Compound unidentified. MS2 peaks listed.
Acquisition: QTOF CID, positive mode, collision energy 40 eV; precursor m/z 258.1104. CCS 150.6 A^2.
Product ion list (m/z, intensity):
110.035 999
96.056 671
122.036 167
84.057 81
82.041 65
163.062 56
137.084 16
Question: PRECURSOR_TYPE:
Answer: [M+H]+
Question: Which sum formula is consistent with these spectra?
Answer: C11H11N7O
Question: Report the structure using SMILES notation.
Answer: N#CCCn1ccc(NC(=O)Nc2cccnn2)n1
